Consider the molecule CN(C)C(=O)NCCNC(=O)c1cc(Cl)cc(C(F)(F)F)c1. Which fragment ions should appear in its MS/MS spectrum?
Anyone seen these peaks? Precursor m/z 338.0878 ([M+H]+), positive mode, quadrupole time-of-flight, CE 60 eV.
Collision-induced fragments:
mz,intensity,formula
72.045,9,C3H6NO+
144.019,4,
178.988,100,C7H3ClF3+
205.998,2,C8H4ClF3N+
206.984,29,
